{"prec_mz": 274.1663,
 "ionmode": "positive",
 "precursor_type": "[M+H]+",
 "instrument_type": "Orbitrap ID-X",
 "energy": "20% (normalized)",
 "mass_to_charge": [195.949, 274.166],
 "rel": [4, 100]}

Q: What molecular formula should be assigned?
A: C14H19N5O
